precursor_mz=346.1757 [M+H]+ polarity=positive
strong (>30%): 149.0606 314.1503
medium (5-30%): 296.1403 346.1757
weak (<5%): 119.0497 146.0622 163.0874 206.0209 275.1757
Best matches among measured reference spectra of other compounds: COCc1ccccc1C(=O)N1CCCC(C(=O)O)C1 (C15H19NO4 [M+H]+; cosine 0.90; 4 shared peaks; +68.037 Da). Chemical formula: C18H23N3O4. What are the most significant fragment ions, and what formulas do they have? 314.1503 C17H20N3O3+, 296.1403 C17H18N3O2+, 149.0606 C9H9O2+, 146.0622 C9H8NO+. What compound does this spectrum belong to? N-{[(1R,2R,4S)-2-hydroxy-4-(3-methyl-1,2,4-oxadiazol-5-yl)cyclopentyl]methyl}-2-(methoxymethyl)benzamide. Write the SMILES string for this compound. COCc1ccccc1C(=O)NCC1CC(c2nc(C)no2)CC1O. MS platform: Bruker timsTOF Pro 2. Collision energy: 20 eV. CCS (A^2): 187.7.
